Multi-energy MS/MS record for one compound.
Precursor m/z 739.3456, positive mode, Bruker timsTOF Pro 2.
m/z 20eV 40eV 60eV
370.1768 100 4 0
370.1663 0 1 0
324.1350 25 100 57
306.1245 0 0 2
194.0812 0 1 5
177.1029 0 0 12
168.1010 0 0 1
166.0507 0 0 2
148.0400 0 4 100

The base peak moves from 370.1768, C20H24N3O4+, at the lowest energy to 148.0400, C8H6NO2+, at the highest.
Precursor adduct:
[2M+H]+
What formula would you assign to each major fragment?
370.1768 C20H24N3O4+; 324.1350 C18H18N3O3+; 177.1029 C10H13N2O+; 148.0400 C8H6NO2+
What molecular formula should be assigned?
C20H23N3O4
What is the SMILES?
CCOC(=O)c1c(C)[nH]c(C(=O)Nc2ccc(N3CCCC3=O)cc2)c1C
